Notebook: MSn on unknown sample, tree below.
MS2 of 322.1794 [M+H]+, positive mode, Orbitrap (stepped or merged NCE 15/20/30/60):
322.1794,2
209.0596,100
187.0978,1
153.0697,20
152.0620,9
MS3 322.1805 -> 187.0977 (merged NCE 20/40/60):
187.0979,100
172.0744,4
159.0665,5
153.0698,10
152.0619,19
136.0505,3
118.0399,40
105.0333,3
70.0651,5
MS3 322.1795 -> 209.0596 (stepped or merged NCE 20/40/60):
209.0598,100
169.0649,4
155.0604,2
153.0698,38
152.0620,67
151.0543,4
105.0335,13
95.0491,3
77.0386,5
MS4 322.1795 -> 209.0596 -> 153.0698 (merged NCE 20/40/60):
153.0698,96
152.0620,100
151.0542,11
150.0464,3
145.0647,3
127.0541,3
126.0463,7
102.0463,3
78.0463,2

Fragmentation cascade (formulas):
C21H24NO2+ -(C9H11O)-> C12H13NO+
C21H24NO2+ -(C7H15N)-> C14H9O2+ -(C2O2)-> C12H9+
formula	C21H23NO2
smiles	CC1CCC(N2C(=O)c3ccccc3C2(O)c2ccccc2)CC1
name	3-hydroxy-2-(4-methylcyclohexyl)-3-phenyl-1-isoindolinone
